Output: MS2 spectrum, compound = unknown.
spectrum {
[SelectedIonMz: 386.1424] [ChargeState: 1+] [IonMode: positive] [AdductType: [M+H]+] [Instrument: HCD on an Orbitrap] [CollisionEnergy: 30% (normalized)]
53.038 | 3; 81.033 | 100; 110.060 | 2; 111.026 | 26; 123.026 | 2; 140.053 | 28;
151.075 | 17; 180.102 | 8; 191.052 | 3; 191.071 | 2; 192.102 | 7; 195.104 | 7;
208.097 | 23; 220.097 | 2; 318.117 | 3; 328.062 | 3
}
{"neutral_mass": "385.1348", "precursor_ion": "C21H24NO4S+", "formula": "C21H23NO4S", "rdbe": "11", "groups": "amide, methoxy, benzene ring, furan, thiophene", "smiles": "COc1ccc(CC(=O)N(CCc2cccs2)Cc2ccco2)cc1OC"}
